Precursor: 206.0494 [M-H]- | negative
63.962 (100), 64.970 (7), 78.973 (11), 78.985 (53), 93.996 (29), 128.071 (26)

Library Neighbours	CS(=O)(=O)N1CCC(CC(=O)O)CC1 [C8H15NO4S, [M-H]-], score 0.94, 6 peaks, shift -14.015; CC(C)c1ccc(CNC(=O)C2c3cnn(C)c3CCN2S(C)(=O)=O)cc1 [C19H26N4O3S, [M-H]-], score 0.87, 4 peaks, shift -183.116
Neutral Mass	207.0565
Formula	C7H13NO4S
Fragments	78.985 CH3O2S-, 64.970 HO2S-, 63.962 O2S-
Smiles	CS(=O)(=O)N1CCC(C(=O)O)CC1
Instrument	Orbitrap ID-X
Collision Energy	NCE 60%
